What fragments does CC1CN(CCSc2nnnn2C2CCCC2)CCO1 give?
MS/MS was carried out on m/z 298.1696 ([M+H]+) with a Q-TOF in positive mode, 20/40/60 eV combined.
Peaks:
strong (>30%): 114.0916 128.1073 160.0792 298.1699
medium (5-30%): 84.0813 100.0761
weak (<5%): 70.0658 72.0814 82.0656 96.0812 98.0968 99.0683 129.0234
